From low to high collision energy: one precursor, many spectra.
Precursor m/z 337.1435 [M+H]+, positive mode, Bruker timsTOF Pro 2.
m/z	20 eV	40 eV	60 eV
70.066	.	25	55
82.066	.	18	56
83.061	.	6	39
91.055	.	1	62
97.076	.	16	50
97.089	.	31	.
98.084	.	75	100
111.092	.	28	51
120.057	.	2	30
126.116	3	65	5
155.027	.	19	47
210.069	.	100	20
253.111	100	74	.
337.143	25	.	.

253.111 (C13H18ClN2O+) dominates at low energy and 98.084 (C5H10N2+) at high energy.
Major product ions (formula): 253.111 C13H18ClN2O+; 210.069 C11H13ClNO+; 155.027 C8H8ClO+; 126.116 C7H14N2+; 111.092 C6H11N2+; 98.084 C5H10N2+; 97.089 C6H11N+; 97.076 C5H9N2+. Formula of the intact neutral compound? C16H21ClN4O2. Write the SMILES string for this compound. Cc1nnc(CN2CCN(CCOc3ccccc3Cl)CC2)o1.
